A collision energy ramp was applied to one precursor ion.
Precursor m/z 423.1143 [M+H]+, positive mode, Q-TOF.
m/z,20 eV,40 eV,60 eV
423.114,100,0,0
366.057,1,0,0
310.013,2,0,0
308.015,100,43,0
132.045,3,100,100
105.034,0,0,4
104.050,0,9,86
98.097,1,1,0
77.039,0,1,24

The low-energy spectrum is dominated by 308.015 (C14H11ClNO3S+), the high-energy spectrum by 132.045 (C8H6NO+).
{"formula": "C20H23ClN2O4S", "smiles": "CC1CN(C(=O)c2ccc(CNS(=O)(=O)c3cccc(Cl)c3)cc2)CC(C)O1"}
